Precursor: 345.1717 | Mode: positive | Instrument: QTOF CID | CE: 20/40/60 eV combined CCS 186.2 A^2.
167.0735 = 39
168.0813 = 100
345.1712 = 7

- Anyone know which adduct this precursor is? [M+H]+
- Which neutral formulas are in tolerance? C21H20N4O (+2.1 ppm), C13H21F5N4O (+2.5 ppm), C15H27F3O3S (+3.3 ppm), C16H26FN2O3P (-6.1 ppm), C10H20N10O4 (-7.2 ppm); 53 CHNOPSFCl formulas within 10 ppm
- Deduce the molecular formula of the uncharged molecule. C21H20N4O
- Elemental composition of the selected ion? C21H21N4O+
- Major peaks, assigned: 168.0813 C12H10N+; 167.0735 C12H9N+
- Top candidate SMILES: O=C1CCCN1c1ccc(NC(c2ccccc2)c2ccccn2)nc1
